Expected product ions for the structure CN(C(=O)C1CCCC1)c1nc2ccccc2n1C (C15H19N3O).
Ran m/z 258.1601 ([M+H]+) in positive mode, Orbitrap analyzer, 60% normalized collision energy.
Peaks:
```
41.038  14
42.034  12
69.070  100
110.096  2
119.060  7
146.071  13
147.079  54
162.103  91
```
